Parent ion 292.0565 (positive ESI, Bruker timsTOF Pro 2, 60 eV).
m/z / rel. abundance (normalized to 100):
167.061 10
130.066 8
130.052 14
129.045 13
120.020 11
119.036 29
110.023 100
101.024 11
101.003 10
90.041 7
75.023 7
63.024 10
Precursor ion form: [M+H]+
Predicted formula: C12H9N3O6
Enter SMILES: Cc1cc(C(=O)Nc2cc(C(=O)O)cc([N+](=O)[O-])c2)no1
Best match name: 3-(5-methyl-1,2-oxazole-3-amido)-5-nitrobenzoic acid
